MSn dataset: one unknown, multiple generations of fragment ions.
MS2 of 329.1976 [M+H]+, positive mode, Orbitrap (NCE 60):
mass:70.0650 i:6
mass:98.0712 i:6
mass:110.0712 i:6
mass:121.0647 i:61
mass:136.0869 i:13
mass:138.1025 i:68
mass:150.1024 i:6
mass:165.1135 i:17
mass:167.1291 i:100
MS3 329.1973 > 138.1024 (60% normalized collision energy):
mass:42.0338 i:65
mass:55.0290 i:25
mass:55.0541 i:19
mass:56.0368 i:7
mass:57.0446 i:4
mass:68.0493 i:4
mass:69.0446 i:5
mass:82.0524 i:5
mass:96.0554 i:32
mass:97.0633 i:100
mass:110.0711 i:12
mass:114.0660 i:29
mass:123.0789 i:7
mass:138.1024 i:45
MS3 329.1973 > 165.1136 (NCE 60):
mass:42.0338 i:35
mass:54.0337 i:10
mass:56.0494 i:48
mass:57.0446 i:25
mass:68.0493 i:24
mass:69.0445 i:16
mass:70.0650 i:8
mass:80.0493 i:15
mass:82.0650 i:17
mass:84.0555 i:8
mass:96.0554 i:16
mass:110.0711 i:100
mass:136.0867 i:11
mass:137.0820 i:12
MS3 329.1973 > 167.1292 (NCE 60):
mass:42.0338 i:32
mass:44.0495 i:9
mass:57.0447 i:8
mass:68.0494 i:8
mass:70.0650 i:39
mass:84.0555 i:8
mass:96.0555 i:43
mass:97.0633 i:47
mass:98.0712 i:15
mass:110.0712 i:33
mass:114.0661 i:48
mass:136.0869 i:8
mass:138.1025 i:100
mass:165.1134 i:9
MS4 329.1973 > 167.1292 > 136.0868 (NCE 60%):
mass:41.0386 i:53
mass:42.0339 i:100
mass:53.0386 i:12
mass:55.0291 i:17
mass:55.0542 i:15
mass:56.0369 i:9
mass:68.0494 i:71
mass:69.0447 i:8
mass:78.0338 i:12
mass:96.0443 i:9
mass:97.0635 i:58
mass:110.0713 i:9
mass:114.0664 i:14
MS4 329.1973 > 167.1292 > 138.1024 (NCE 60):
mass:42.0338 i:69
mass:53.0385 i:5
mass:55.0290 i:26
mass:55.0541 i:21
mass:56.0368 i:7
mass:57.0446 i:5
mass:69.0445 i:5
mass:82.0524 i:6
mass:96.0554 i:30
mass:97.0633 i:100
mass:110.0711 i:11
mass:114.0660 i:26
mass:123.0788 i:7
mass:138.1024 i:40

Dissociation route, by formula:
C18H25N4O2+ -(C11H13NO2)-> C7H12N3+
C18H25N4O2+ -(C10H12O2)-> C8H13N4+
C18H25N4O2+ -(C10H10O2)-> C8H15N4+ -(CH5N)-> C7H10N3+
C18H25N4O2+ -(C10H10O2)-> C8H15N4+ -(CH3N)-> C7H12N3+
{"formula": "C18H24N4O2", "smiles": "COc1ccc(CCC(=O)N2CCCC(c3n[nH]c(C)n3)C2)cc1", "name": "3-(4-METHOXYPHENYL)-1-[3-(5-METHYL-4H-1,2,4-TRIAZOL-3-YL)PIPERIDIN-1-YL]PROPAN-1-ONE"}
